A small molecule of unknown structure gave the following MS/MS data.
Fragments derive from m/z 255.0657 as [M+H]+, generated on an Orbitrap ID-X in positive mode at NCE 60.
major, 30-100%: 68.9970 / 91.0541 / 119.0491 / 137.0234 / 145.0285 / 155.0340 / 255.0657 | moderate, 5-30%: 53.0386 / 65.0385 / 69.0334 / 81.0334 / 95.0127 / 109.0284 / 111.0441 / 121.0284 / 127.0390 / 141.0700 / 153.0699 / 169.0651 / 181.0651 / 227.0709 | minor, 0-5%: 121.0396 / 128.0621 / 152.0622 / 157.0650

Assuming [M+H]+, subtracting the adduct gives 255.0657 - 1.0073 = 254.0584 Da for the neutral.
Only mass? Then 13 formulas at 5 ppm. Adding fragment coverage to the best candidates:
C6H12FN4O4P +1.6 ppm, 99%
C10H13F3O2S -1.6 ppm, 63%
C15H10O4 +2.0 ppm, 99%
C12H11FO5 -2.5 ppm, 93%
C13H12F2OS +2.9 ppm, 63%
Tied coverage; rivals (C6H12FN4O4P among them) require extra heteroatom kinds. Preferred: C15H10O4, +2.0 ppm, RDBE 11.
Subformula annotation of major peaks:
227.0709 C14H11O3+, loss of carbon monoxide (CO)
145.0285 C9H5O2+, loss of C6H6O2
119.0491 C8H7O+, loss of C7H4O3
65.0385 C5H5+, loss of C10H6O4
Cleavage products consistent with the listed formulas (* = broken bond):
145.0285 *c1ccc2c(=O)cc(*)oc2c1
Structure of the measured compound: 7,4'-Dihydroxyflavone, C15H10O4, O=c1cc(-c2ccc(O)cc2)oc2cc(O)ccc12.
Compound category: Flavonoids / Flavones
